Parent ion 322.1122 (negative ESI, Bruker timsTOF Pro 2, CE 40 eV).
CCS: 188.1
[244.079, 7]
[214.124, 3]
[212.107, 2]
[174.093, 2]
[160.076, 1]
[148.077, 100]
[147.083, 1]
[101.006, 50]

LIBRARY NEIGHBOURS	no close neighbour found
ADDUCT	[M-H]-
FORMULA	C16H21NO4S
FRAGMENTS	244.079 C14H14NOS-, 148.077 C9H10NO-, 101.006 C4H5OS-
GROUPS	carboxylic acid; amide; benzene ring; piperidine
SMILES	CCc1ccccc1C(=O)N1CCC(C(=O)O)(S(C)=O)CC1
NAME	1-(2-ethylbenzoyl)-4-methanesulfinylpiperidine-4-carboxylic acid
